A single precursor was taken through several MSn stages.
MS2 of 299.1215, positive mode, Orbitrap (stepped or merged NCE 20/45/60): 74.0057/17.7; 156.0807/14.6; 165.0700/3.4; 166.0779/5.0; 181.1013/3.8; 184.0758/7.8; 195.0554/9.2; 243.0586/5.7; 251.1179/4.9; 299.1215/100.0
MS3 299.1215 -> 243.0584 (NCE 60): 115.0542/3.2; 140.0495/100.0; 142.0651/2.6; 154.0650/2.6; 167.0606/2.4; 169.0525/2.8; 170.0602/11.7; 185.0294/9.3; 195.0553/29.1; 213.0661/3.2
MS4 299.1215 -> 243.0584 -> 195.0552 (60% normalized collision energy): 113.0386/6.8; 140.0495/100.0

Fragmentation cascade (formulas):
C17H19N2OS+ -(C4H8)-> C13H11N2OS+ -(CH4S)-> C12H7N2O+
Which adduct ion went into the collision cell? [M+H]+. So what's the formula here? C17H18N2OS. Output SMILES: [nH]1c(SC)nc(=O)c2c1-c1ccccc1CC21CCCC1.
